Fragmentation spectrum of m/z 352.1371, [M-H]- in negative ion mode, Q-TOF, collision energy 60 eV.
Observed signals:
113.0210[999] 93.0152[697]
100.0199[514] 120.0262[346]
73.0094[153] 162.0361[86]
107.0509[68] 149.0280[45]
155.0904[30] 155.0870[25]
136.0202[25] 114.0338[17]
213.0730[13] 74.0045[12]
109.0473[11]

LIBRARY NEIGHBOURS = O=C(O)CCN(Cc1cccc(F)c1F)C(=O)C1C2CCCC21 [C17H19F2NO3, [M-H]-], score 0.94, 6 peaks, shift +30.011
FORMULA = C18H21F2NO4
FRAGMENTS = 162.0361 C9H5FNO-; 149.0280 C8H4FNO-; 113.0210 C6H3F2-
RDBE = 8
SMILES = O=C(O)CCN(Cc1cccc(F)c1F)C(=O)C1CC12CCOCC2
NAME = 3-{N-[(2,3-difluorophenyl)methyl]-1-{6-oxaspiro[2.5]octan-1-yl}formamido}propanoic acid
